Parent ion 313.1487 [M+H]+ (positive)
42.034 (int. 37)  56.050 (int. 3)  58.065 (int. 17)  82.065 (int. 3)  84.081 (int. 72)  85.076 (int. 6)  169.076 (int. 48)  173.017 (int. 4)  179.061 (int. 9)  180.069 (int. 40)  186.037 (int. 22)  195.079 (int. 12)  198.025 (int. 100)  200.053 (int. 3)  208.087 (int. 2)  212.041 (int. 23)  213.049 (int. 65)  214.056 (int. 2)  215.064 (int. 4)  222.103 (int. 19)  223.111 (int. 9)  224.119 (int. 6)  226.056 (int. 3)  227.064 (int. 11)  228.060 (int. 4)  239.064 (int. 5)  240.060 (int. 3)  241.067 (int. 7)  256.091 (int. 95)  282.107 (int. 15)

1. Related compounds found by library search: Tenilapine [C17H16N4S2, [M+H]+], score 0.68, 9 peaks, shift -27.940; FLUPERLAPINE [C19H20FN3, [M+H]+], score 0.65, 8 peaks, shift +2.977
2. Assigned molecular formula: C17H20N4S
3. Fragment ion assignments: 256.091 C14H14N3S+; 213.049 C12H9N2S+; 198.025 C11H6N2S+; 169.076 C11H9N2+; 84.081 C5H10N+
4. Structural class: Organoheterocyclic compounds / Benzodiazepines
5. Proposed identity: olanzapine
6. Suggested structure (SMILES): Cc1cc2c(s1)Nc1ccccc1N=C2N1CCN(C)CC1
7. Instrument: Orbitrap ID-X
8. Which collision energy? 60% (normalized)
